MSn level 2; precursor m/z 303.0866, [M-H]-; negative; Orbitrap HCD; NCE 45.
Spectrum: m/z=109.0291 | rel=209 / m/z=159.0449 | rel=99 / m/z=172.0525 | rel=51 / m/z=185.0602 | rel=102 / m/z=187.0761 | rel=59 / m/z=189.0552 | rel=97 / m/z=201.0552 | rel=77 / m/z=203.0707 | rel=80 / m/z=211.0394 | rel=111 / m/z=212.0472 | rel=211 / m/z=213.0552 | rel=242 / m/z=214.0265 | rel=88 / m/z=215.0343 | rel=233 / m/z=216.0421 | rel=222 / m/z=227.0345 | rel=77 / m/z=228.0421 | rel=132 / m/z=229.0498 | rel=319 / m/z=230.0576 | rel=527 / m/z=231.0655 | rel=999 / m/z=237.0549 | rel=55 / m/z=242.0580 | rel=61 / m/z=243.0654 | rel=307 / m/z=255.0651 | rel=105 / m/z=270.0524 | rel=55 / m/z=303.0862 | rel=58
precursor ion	C16H15O6-
neutral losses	C3H6O2 (C3H6O2 (methyl acetate or propionic acid)) to 229.0498
formula	C16H16O6
class	Organic oxygen compounds > Organooxygen compounds > Ethers
name	(R)-7-(Hydroxymethyl)-7,8-dihydro-6H-dibenzo[b,d]oxocine-3,7,10,11-tetraol
smiles	OCC1(O)COc2cc(O)ccc2-c2cc(O)c(O)cc2C1
main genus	Biancaea
